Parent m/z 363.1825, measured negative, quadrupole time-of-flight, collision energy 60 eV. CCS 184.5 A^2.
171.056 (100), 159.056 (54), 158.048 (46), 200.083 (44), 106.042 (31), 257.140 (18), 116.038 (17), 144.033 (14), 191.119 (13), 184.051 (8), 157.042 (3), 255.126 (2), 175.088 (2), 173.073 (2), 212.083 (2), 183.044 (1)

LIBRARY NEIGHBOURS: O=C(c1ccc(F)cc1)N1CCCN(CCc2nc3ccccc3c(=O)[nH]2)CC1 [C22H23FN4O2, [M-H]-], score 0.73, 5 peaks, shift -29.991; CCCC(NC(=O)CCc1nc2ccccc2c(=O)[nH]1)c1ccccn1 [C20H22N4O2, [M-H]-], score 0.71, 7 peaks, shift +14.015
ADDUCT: [M-H]-
NEUTRAL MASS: 364.1899
CANDIDATE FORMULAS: C21H24N4O2 (-0.4 ppm), C14H29F4N2O2P (-1.4 ppm), C17H20N10 (+7.0 ppm), C18H28N4O2S (-9.7 ppm); 48 CHNOPSFCl formulas within 10 ppm
FORMULA: C21H24N4O2
SMILES: O=c1[nH]c(CCN2CCN(Cc3cccc(O)c3)CC2)nc2ccccc12
